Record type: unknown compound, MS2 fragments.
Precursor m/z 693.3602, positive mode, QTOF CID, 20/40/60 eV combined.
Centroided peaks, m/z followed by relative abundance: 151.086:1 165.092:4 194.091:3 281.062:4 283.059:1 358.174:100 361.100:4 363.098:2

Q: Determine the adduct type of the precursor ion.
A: [2M+Na]+
Q: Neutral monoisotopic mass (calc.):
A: 335.1845
Q: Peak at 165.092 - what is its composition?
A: C10H13O2+
Q: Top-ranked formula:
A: C17H25N3O4
Q: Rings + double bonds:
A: 7
Q: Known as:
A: N-[(1R)-1-(2,4-dimethoxyphenyl)ethyl]-4-ethyl-3-oxopiperazine-1-carboxamide
Q: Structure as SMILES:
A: CCN1CCN(C(=O)NC(C)c2ccc(OC)cc2OC)CC1=O
